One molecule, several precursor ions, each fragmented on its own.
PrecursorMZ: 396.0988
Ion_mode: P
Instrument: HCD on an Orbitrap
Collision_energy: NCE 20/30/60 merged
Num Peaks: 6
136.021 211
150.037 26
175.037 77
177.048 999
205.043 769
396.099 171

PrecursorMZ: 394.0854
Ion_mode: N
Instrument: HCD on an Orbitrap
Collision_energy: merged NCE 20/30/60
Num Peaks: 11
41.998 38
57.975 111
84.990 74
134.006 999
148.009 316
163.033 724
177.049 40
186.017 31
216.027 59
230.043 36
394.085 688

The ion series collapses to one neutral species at 395.0915 from 396.0988 as [M+H]+, 395.0927 from 394.0854 as [M-H]-.
formula: C18H16F3N3O2S
fragments: from the [M+H]+ precursor, 205.043 C10H9N2OS+; 177.048 C9H9N2S+; 175.037 C8H6F3O+; 136.021 C7H6NS+
smiles: CN(CC(=O)NCc1ccc(OC(F)(F)F)cc1)c1nc2ccccc2s1
